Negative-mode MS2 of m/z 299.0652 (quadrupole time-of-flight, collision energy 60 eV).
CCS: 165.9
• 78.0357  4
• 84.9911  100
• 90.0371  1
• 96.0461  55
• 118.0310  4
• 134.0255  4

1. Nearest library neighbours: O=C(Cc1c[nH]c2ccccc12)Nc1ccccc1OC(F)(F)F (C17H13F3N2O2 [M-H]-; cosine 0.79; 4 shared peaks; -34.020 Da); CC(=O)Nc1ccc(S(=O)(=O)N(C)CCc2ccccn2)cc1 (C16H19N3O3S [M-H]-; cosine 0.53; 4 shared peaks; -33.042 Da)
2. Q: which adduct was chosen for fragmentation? [M-H]-
3. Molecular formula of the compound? C13H11F3N2O3
4. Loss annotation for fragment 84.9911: C12H10N2O2
5. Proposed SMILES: Cc1nc(C)c(C(=O)Nc2ccc(OC(F)(F)F)cc2)o1
